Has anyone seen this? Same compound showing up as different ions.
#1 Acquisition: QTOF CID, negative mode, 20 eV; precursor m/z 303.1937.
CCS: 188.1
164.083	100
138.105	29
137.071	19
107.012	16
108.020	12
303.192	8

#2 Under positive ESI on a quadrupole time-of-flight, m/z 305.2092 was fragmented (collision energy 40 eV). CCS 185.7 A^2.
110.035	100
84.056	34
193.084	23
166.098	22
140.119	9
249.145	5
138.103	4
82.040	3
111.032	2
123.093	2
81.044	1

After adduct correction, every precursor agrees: 304.2010 from 303.1937 as [M-H]-; 304.2019 from 305.2092 as [M+H]+.
- Neutral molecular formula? C15H24N6O
- Note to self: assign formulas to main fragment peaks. from the [M+H]+ precursor, 193.084 C7H9N6O+, 166.098 C8H12N3O+, 140.119 C7H14N3+, 110.035 C4H4N3O+, 84.056 C3H6N3+
- Any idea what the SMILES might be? CC(C)Cn1cc(NC(=O)Nc2cnn(CC(C)C)c2)cn1
